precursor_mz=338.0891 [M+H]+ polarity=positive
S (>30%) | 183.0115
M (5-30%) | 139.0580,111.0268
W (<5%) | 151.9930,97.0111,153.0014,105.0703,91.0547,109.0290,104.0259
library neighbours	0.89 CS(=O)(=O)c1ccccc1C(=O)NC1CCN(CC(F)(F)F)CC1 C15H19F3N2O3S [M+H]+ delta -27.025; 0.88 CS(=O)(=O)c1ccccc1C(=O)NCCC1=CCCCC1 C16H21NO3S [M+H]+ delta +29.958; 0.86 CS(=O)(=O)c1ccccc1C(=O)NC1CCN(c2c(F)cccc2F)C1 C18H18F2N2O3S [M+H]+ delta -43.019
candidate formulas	C10H17Cl2N7O2 (-0.8 ppm), C14H13F2N5OS (+2.8 ppm), C16H19NO3S2 (+3.5 ppm), C8H21ClN3O7P (+3.7 ppm), C14H16FN5S2 (-3.8 ppm); 80 CHNOPSFCl formulas within 10 ppm
formula	C16H19NO3S2
fragments	183.0115 C8H7O3S+; 139.0580 C8H11S+; 111.0268 C6H7S+
groups	amide; sulfone; benzene ring; thiophene
smiles	Cc1ccc(CC(C)NC(=O)c2ccccc2S(C)(=O)=O)s1
name	2-methanesulfonyl-N-[1-(5-methylthiophen-2-yl)propan-2-yl]benzamide
instrument	Bruker timsTOF Pro 2
collision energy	40 eV
ccs	171.0
